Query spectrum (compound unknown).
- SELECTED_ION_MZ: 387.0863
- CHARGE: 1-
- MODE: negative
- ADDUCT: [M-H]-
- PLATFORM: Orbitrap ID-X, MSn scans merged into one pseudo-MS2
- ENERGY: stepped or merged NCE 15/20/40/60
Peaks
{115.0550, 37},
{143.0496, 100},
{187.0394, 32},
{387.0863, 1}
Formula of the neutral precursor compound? C23H16O6. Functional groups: carboxylic acid, phenol, benzene ring. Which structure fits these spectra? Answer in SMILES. O=C(O)c1cc2ccccc2c(Cc2c(O)c(C(=O)O)cc3ccccc23)c1O. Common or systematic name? Pamoic acid.
